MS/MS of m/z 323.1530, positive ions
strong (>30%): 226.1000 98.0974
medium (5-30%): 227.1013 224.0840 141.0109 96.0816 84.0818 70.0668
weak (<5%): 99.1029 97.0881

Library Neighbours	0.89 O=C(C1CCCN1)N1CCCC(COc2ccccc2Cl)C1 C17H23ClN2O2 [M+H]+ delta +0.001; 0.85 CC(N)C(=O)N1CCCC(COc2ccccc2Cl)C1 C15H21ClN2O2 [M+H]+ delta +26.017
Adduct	[M+H]+
Formula	C17H23ClN2O2
Diagnostic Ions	84.0818 = tetrahydropyridinium (piperidine type)
Smiles	O=C(CNC1CC1)N1CCCC(COc2ccccc2Cl)C1
Instrument	Bruker timsTOF Pro 2
Collision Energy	40 eV
Ccs	172.4
